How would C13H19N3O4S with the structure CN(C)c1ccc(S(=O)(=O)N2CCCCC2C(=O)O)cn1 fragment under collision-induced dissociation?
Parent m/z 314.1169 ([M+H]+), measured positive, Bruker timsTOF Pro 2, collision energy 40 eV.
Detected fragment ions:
strong (>30%): 121.077 122.084 137.071
medium (5-30%): 94.066 107.061 108.069 109.076 139.087 185.039 187.054 203.049 314.117
weak (<5%): 80.050 84.081 93.058 286.123
CCS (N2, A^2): 170.2
